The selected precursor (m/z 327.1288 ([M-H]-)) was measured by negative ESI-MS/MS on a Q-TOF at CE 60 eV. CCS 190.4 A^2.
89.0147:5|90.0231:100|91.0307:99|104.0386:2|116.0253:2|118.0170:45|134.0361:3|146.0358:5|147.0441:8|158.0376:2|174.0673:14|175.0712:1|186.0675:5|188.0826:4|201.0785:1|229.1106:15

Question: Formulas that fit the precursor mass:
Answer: C17H20N4OS (+0.9 ppm), C13H25FO6S (+1.5 ppm), C16H24O5S (+5.0 ppm); 48 CHNOPSFCl formulas within 10 ppm
Question: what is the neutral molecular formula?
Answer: C17H20N4OS
Question: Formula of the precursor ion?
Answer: C17H19N4OS-
Question: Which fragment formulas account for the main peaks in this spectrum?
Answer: 118.0170 C6H2N2O-; 91.0307 C5H3N2-; 90.0231 C5H2N2-
Question: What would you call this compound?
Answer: 4-cyano-N-({1-[(thiophen-2-yl)methyl]piperidin-4-yl}methyl)-1H-pyrrole-2-carboxamide
Question: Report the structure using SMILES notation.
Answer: N#Cc1c[nH]c(C(=O)NCC2CCN(Cc3cccs3)CC2)c1
